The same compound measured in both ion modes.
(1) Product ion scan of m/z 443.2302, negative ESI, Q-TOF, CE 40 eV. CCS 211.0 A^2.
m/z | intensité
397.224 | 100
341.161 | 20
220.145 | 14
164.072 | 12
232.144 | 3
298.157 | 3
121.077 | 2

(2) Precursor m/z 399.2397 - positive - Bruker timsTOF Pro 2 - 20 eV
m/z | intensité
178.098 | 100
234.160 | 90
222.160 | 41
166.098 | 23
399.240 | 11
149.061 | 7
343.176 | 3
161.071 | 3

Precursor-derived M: 398.2320 from 443.2302 as [M+HCOO]-, 398.2324 from 399.2397 as [M+H]+.
{"formula": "C22H30N4O3", "fragments": "from the [M+H]+ precursor, 234.160 C13H20N3O+; 222.160 C12H20N3O+; 178.098 C9H12N3O+; 166.098 C8H12N3O+; 149.061 C9H9O2+", "smiles": "COCc1ccc(C(=O)NCC2CC(=O)N(C(C)(C)C)C2c2cnn(C)c2)cc1"}
